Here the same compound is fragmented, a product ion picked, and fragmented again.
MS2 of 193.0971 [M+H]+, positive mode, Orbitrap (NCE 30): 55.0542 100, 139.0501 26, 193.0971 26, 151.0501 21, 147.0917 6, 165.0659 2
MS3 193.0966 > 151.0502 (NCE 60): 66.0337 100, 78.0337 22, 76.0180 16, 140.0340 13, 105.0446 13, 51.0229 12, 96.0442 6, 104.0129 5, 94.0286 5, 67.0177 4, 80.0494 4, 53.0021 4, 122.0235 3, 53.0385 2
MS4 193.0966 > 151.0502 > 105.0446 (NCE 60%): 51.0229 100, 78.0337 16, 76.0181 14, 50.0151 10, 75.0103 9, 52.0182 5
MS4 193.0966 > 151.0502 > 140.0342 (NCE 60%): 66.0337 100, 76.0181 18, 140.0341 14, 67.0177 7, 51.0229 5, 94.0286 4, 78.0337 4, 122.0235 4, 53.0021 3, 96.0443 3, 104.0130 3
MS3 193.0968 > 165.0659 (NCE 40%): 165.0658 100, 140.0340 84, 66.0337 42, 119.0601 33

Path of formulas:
C10H13N2O2+ -(C3H6)-> C7H7N2O2+ -(CH2O2)-> C6H5N2+
C10H13N2O2+ -(C2H4)-> C8H9N2O2+
1. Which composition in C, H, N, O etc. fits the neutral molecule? C10H12N2O2
2. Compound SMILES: C1(Nc2cc(C(=O)O)ccn2)CCC1
3. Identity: 2-(Cyclobutylamino)isonicotinic acid
